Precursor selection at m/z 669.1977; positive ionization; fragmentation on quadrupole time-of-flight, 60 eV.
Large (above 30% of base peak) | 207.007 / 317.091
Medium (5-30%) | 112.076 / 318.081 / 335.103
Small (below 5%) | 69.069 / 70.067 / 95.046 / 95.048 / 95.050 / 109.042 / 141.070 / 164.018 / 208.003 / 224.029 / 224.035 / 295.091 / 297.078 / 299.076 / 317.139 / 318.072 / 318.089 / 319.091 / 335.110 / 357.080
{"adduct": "[2M+H]+", "neutral_mass": "334.0941", "formula": "C14H14F4N2O3", "precursor_ion": "C28H29F8N4O6+", "smiles": "O=C1CCCC(CNC(=O)c2c(F)ccc(OC(F)F)c2F)N1", "name": "3-(difluoromethoxy)-2,6-difluoro-N-{[(2R)-6-oxopiperidin-2-yl]methyl}benzamide"}
